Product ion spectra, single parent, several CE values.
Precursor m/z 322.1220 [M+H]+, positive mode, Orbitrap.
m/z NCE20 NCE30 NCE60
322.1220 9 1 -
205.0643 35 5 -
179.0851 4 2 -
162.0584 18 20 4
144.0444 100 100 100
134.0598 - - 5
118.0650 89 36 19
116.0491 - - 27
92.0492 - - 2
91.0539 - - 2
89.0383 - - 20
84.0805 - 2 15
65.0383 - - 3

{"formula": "C15H19N3O3S", "smiles": "CS(=O)(=O)N1CCCC(NC(=O)c2cc3ccccc3[nH]2)C1"}
